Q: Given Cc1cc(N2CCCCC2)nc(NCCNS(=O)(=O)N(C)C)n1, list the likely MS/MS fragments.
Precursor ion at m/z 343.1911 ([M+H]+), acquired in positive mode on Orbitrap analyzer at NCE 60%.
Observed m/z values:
84.081 3
123.079 2
150.102 2
159.092 2
177.113 6
194.129 4
205.145 100
206.152 3
298.133 6
